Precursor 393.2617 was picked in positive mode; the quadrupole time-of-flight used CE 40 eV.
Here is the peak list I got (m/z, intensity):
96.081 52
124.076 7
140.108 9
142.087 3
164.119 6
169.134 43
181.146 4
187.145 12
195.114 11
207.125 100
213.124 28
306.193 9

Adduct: [M+H]+
Formula: C19H32N6O3
Smiles: CC(C)c1nnc2n1CC(NC(=O)N1CCCC(O)(CC(=O)N(C)C)C1)CC2
